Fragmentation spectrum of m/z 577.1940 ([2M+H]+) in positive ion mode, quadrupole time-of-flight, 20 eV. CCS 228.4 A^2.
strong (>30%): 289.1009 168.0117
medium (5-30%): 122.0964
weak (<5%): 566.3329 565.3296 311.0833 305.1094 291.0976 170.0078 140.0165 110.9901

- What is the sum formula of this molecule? C15H16N2O2S
- Please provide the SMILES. Cc1cccc(C)c1NC(=O)CNC(=O)c1cccs1
- What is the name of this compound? N-(2,6-dimethylphenyl)-2-[(thiophen-2-yl)formamido]acetamide
